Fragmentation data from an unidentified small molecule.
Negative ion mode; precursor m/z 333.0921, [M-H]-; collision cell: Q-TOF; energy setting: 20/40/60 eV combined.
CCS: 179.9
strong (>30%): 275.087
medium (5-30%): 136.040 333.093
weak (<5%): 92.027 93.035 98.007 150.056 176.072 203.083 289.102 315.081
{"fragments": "289.102 C15H17N2O2S-, 275.087 C14H15N2O2S-, 136.040 C7H6NO2-, 98.007 C4H4NS-", "formula": "C16H18N2O4S", "groups": "carboxylic acid, amide, benzene ring, thiazole", "smiles": "Cc1cnc(C(C)(C)NC(=O)c2cccc(OCC(=O)O)c2)s1"}
